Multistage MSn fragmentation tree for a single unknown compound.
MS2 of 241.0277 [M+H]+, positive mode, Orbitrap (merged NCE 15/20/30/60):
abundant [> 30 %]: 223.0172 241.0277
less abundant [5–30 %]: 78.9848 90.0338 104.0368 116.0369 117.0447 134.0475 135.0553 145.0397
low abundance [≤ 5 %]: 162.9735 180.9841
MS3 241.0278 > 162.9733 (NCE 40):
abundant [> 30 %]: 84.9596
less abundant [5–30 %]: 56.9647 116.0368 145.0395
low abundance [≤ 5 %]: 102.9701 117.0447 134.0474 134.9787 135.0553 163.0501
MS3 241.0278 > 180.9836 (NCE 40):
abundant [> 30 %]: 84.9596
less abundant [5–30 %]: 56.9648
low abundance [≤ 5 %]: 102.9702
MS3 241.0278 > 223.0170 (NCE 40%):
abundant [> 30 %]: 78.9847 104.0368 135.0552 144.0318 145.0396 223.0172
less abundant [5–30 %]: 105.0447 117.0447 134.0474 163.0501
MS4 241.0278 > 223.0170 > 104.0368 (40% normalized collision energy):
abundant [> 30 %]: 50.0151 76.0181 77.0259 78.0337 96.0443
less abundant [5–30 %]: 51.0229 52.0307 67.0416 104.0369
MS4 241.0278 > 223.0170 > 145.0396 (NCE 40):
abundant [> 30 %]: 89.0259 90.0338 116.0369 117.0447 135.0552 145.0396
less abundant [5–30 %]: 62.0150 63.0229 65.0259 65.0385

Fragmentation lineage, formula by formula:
C9H9N2O4S+ -(C2H8NO2)-> C7HNO2S+
C9H9N2O4S+ -(H2O)-> C9H7N2O3S+ -(CH2O2S)-> C8H5N2O+
State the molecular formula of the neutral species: C9H8N2O4S
Identify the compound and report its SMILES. CS(=O)(=O)c1nc(C(=O)O)c2ccccn12
